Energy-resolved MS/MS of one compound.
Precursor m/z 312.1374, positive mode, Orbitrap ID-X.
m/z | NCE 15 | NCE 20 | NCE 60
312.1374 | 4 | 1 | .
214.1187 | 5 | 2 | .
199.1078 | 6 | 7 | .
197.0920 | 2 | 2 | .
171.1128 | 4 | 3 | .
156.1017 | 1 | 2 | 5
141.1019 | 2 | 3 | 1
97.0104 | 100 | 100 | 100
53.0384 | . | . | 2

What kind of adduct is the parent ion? [M+H]+
What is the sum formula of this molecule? C14H21N3O3S
Resolved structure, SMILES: COC(=O)N1CCC(CNC(=O)NCc2cccs2)CC1
